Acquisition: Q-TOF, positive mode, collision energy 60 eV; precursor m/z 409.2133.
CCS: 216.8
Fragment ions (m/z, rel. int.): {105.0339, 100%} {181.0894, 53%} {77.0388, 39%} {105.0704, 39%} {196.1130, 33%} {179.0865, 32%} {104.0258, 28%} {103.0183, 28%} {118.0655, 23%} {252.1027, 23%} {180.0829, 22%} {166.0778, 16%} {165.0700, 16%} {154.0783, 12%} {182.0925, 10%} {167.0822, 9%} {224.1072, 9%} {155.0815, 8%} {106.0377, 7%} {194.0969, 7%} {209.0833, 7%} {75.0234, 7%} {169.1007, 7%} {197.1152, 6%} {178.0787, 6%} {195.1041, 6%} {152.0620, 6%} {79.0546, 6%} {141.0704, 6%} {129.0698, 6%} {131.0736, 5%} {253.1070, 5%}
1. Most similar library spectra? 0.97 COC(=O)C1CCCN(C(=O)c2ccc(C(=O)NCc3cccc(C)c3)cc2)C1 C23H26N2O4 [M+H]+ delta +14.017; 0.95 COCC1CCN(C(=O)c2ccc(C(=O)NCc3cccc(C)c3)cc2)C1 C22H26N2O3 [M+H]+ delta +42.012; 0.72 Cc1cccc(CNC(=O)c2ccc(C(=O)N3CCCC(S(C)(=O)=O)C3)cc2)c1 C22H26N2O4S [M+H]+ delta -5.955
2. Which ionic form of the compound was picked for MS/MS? [M+H]+
3. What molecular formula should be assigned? C24H28N2O4
4. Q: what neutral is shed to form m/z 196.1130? C10H15NO4
5. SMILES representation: COC(=O)C1(C)CN(C(=O)c2ccc(C(=O)NCc3cccc(C)c3)cc2)CC1C
